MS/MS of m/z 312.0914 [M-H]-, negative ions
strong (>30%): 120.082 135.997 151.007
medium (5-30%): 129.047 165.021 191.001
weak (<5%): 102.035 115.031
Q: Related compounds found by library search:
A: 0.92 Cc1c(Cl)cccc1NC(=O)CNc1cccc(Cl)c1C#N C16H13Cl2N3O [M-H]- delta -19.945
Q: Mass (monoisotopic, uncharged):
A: 313.0982
Q: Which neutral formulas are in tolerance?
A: C17H16ClN3O (+1.6 ppm), C16H16N3O2P (+2.1 ppm), C8H20N5O4PS (+4.2 ppm), C12H22ClFNO3P (-7.4 ppm), C10H12F5N5O (+7.9 ppm); 46 CHNOPSFCl formulas within 10 ppm
Q: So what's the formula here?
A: C17H16ClN3O
Q: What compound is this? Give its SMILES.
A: CCc1ccccc1NC(=O)CNc1cccc(Cl)c1C#N
Q: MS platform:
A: Bruker timsTOF Pro 2
Q: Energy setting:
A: 40 eV
Q: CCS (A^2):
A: 171.0
